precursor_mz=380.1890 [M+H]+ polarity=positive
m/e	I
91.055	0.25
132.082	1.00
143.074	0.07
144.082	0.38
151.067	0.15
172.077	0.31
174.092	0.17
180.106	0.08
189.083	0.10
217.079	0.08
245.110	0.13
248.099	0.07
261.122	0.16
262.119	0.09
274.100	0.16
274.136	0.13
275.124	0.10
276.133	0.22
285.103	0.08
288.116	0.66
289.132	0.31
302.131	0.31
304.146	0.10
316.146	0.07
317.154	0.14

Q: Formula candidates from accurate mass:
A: C21H22FN5O (+2.3 ppm), C18H32ClFNO2P (-6.9 ppm), C16H25N7O2S (+7.1 ppm); 61 CHNOPSFCl formulas within 10 ppm
Q: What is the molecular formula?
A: C21H22FN5O
Q: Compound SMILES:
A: Cc1ccc(-n2nnc(C(=O)N3CCCN(C)c4ccc(F)cc43)c2C)cc1
Q: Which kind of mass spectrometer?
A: Bruker timsTOF Pro 2
Q: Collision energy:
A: 40 eV
Q: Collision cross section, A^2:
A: 191.6
